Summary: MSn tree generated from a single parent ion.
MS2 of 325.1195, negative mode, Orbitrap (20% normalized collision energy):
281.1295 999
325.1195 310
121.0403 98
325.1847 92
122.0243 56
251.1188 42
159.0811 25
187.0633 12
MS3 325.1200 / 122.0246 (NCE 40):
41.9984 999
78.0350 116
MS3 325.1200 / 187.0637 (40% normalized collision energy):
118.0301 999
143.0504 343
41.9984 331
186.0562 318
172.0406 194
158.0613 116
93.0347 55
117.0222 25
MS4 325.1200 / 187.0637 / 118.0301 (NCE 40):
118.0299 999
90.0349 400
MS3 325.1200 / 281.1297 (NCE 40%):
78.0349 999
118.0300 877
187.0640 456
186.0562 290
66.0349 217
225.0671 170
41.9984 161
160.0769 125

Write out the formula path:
C18H17N2O4-, minus C12H13NO2 gives C6H4NO2-
C18H17N2O4-, minus C7H8NO2 gives C11H9NO2-, minus C4H5O gives C7H4NO-
C18H17N2O4-, minus CO2 gives C17H17N2O2-
ADDUCT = [M-H]-
FORMULA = C18H18N2O4
SMILES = N(C(=O)c1cc(C(=O)O)ccn1)C(c1ccc(OC)cc1)C1CC1
